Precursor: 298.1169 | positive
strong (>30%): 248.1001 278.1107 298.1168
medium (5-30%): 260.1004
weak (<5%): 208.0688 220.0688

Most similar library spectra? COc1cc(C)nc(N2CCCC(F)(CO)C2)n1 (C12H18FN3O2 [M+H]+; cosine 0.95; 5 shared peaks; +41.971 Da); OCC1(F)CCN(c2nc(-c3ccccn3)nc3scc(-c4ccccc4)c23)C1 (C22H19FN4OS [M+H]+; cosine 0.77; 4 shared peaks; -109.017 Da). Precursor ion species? [M+H]+. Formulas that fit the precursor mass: C9H12FN9O2 (-0.6 ppm), C14H14F3N3O (+2.4 ppm), C12H19F3NO2P (-3.1 ppm), C16H15N3O3 (-5.8 ppm), C10H21FN3O2PS (+6.8 ppm); 33 CHNOPSFCl formulas within 10 ppm. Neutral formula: C14H14F3N3O. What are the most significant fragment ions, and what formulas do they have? 278.1107 C14H14F2N3O+. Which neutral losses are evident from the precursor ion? FH (hydrogen fluoride) to 278.1107. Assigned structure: OCC1(F)CCCN(c2cnc3cc(F)c(F)cc3n2)C1. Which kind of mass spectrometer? Bruker timsTOF Pro 2. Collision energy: 20 eV. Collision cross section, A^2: 159.8.
